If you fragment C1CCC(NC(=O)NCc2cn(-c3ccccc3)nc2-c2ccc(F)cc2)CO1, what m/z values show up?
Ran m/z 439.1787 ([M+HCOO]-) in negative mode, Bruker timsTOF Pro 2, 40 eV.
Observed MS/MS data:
mass_to_charge <- c(237.0828, 266.1100, 145.0767, 292.0878, 239.0990, 143.0581, 393.1693, 143.0637)
ab <- c(100, 53, 18, 14, 11, 7, 5, 3)
assignment <- c("C15H10FN2-", "C16H13FN3-", "C9H9N2-", NA, "C15H12FN2-", NA, "C22H22FN4O2-", NA)
CCS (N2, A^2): 213.5
